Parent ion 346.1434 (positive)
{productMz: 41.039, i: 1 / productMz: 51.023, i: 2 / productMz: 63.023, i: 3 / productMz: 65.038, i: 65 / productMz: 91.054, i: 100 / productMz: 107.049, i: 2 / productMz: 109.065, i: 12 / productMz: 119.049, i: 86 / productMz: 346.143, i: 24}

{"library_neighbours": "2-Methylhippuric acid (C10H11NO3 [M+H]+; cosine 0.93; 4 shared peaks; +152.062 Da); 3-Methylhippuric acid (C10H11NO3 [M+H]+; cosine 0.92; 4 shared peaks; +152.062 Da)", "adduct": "[M+H]+", "formula": "C22H19NO3", "smiles": "Cc1ccccc1C(=O)Nc1ccc(OC(=O)c2ccccc2C)cc1", "instrument": "Orbitrap ID-X, MSn scans merged into one pseudo-MS2", "collision_energy": "merged NCE 20/30/40/60"}
